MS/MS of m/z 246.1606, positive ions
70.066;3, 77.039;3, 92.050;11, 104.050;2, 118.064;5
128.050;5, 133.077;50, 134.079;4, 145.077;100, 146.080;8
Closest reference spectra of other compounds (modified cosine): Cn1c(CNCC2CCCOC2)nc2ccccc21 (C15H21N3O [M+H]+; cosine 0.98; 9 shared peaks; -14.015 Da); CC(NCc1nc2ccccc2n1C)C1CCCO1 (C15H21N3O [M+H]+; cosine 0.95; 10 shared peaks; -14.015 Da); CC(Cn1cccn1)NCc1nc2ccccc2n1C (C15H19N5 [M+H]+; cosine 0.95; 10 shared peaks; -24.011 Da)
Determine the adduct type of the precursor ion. [M+H]+
Which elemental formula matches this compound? C14H19N3O
Functional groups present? secondary amine, benzene ring, imidazole
What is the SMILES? C1COCCC1NCc1nc2ccccc2n1C
Instrument: Bruker timsTOF Pro 2
Collision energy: 40 eV
CCS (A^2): 159.0
